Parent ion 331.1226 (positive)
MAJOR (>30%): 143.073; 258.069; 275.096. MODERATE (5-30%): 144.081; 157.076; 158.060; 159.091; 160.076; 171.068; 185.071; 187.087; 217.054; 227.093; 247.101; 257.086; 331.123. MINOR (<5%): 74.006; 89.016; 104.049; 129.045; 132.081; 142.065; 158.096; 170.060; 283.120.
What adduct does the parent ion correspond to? [M+H]+. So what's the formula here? C16H18N4O2S. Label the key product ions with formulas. 275.096 C13H15N4OS+; 258.069 C13H12N3OS+; 143.073 C10H9N+. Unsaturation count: 10. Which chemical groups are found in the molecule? amide, thioether, benzene ring. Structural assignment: CCC(=O)N1c2ccccc2-c2nnc(SC)nc2OC1CC. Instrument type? Orbitrap ID-X. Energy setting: stepped or merged NCE 20/30/60.
